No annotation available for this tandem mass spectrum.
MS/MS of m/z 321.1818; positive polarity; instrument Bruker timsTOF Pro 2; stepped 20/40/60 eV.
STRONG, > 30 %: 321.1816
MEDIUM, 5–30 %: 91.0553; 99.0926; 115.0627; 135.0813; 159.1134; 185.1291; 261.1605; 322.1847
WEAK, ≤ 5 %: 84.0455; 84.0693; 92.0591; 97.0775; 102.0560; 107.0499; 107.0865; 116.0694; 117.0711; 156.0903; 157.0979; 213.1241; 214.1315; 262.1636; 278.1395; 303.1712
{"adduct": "[M+H]+", "precursor_ion": "C17H25N2O4+", "neutral_losses": "C2H4O2 (acetic acid) to 261.1605", "formula": "C17H24N2O4", "rdbe": "7", "smiles": "Cc1ccccc1OC(C)C(=O)N1CCN(CCC(=O)O)CC1", "name": "3-{4-[2-(2-methylphenoxy)propanoyl]piperazin-1-yl}propanoic acid"}
